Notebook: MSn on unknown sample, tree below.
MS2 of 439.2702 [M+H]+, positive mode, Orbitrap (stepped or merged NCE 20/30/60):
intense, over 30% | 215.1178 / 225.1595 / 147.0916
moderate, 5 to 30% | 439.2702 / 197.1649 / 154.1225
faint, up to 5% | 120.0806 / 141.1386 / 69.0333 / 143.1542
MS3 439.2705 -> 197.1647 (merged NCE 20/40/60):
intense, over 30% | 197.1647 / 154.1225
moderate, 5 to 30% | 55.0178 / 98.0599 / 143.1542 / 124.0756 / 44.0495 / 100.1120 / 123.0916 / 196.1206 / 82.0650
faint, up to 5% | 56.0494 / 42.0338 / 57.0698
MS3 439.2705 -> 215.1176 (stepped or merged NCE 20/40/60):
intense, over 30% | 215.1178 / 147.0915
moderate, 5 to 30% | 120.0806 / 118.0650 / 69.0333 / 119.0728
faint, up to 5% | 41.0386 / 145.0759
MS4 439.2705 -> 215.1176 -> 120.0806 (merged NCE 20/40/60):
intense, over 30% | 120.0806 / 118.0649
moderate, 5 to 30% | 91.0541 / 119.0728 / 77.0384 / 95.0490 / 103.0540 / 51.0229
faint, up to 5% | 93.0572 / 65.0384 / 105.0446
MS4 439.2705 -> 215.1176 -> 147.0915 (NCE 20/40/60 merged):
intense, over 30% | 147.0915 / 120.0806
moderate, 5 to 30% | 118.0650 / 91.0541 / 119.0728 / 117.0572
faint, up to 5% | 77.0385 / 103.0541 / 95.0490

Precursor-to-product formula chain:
C25H35N4O3+ -(C14H14N2O2)-> C11H21N2O+
C25H35N4O3+ -(C12H20N2O2)-> C13H15N2O+ -(C5H5NO)-> C8H10N+
C25H35N4O3+ -(C12H20N2O2)-> C13H15N2O+ -(C4H4O)-> C9H11N2+
Give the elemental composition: C25H34N4O3
What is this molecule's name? 4-(4-BUTYLPIPERAZINE-1-CARBONYL)-1-(1-CYCLOPROPANECARBONYL-2,3-DIHYDRO-1H-INDOL-5-YL)PYRROLIDIN-2-ONE
SMILES: C(CC)CN1CCN(C(=O)C2CC(=O)N(c3ccc4c(c3)CCN4C(=O)C3CC3)C2)CC1
